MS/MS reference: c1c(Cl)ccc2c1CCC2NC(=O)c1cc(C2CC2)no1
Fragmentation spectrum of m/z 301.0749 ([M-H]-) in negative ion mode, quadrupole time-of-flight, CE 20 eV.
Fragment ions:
strong (>30%): 164.027 [C9H7ClN-] 190.043 301.075 [C16H14ClN2O2-]
medium (5-30%): 149.017 [C9H6Cl-] 192.023 [C10H7ClNO-] 234.032
Ion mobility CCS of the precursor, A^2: 177.7
